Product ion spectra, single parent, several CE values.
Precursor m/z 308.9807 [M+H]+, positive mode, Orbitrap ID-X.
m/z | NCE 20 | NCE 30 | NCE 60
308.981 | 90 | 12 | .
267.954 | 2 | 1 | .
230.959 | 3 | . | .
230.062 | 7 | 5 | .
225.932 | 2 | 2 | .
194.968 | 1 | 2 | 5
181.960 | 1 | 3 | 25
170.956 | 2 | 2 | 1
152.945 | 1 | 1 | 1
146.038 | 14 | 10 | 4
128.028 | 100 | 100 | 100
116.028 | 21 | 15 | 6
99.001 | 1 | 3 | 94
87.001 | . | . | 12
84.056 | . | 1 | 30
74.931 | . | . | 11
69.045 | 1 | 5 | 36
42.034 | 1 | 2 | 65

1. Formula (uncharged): C11H9BrN4S
2. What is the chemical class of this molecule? Thioethers / Aryl thioethers
3. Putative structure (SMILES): Cc1nnc2n1N=C(c1ccc(Br)cc1)CS2
